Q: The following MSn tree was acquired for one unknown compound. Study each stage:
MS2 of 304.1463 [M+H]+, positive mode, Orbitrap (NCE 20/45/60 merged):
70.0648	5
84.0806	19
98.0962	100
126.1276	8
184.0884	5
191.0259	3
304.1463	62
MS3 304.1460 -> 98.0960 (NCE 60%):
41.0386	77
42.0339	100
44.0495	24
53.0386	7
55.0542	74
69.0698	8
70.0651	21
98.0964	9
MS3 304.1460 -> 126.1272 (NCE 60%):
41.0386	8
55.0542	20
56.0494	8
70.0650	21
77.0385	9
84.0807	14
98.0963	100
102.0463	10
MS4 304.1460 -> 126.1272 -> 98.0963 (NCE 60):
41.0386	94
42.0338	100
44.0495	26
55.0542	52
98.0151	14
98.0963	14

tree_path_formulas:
C18H23ClNO+ -(C12H11ClO)-> C6H12N+
C18H23ClNO+ -(C10H7ClO)-> C8H16N+ -(C2H4)-> C6H12N+
- What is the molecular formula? C18H22ClNO
- Enter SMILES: Clc1ccc(OCCCN2CCCCC2)c2ccccc12
